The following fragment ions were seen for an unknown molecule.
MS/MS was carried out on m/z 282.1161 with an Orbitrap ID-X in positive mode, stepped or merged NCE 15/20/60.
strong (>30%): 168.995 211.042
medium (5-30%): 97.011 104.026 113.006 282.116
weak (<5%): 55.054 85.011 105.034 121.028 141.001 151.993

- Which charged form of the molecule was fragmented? [M+H]+
- Neutral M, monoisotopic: 281.1086
- Parent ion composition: C14H20NO3S+
- Which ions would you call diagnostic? 105.034 = benzoyl
- Top-ranked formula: C14H19NO3S
- Degrees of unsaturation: 6
- In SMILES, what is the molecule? CC(C)S(=O)(=O)c1ccccc1C(=O)NC1CCC1
